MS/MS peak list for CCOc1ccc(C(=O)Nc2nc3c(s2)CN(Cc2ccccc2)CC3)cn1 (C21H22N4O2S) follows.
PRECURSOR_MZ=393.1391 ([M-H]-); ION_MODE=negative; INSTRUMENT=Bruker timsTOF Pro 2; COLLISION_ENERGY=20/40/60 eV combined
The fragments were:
393.1405(100) 274.0664(59) 150.9975(25) 246.0346(15) 162.0314(8)
190.0626(7) 125.0180(6) 94.0293(5) 212.0456(5)
CCS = 210.7
